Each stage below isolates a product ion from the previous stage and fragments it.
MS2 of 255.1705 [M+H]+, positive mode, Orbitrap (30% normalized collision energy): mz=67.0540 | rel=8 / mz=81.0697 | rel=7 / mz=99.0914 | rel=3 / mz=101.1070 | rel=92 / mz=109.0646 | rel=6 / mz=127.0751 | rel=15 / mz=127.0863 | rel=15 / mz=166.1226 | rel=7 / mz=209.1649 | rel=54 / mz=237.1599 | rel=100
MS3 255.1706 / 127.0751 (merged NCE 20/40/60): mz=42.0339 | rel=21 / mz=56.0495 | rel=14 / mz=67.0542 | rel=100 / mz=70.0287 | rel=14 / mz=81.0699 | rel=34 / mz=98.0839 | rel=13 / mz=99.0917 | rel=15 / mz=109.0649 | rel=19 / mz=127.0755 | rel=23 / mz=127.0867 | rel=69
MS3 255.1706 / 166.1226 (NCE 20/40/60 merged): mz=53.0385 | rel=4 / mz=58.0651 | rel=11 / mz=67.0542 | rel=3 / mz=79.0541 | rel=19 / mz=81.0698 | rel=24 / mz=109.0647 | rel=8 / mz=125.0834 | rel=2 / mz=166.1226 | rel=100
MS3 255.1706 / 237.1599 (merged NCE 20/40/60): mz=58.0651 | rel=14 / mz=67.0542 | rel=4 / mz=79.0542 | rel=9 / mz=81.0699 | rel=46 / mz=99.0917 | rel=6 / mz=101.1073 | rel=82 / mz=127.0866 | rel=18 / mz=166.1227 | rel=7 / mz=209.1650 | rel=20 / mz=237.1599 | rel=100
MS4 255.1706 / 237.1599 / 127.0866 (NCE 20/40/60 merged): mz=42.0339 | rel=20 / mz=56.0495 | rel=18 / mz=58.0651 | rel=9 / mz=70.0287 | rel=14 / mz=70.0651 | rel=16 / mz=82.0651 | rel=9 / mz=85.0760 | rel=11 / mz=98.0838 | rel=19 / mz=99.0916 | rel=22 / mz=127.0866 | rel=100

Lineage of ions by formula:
C13H23N2O3+, minus C6H12N2O gives C7H11O2+
C13H23N2O3+, minus C3H7NO2 gives C10H16NO+
C13H23N2O3+, minus H2O gives C13H21N2O2+, minus C7H10O gives C6H11N2O+
- Elemental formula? C13H22N2O3
- Report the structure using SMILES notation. O=C(O)C1(CC(=O)N2CCN(C)CC2)CCCC1
